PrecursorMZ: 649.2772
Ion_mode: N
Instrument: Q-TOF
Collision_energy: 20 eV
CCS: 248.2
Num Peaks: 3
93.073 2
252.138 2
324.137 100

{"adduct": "[2M-H]-", "neutral_mass": "325.1426", "formula": "C18H19N3O3", "fragments": "324.137 C18H18N3O3-", "rdbe": "11", "smiles": "C#CCCC1(CCC(=O)NC2CC(C(=O)O)c3ccccc32)N=N1", "name": "rac-(1R,3S)-3-{3-[3-(but-3-yn-1-yl)-3H-diazirin-3-yl]propanamido}-2,3-dihydro-1H-indene-1-carboxylic acid"}
